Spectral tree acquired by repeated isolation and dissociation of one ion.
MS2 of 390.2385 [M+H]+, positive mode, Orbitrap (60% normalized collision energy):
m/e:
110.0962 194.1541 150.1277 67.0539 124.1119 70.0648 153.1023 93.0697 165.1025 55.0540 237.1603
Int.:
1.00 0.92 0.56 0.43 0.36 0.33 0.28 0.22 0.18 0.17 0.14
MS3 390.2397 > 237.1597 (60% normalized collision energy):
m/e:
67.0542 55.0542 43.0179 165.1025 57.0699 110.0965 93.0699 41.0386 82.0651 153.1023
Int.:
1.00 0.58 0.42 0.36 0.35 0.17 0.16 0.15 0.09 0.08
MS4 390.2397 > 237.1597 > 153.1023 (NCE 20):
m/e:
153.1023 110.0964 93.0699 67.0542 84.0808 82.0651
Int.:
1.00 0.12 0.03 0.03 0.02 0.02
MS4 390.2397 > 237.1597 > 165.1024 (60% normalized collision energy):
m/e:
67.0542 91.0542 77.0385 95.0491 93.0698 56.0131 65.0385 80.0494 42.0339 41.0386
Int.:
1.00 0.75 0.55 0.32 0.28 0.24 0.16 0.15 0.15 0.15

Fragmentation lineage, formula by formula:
C21H32N3O4+ -(C8H11NO2)-> C13H21N2O2+ -(C5H8O)-> C8H13N2O+
C21H32N3O4+ -(C8H11NO2)-> C13H21N2O2+ -(C4H8O)-> C9H13N2O+
{"formula": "C21H31N3O4", "smiles": "COc1cccc(NC(=O)NC2CC3CCC(C2)N3C2CCOCC2)c1OC"}
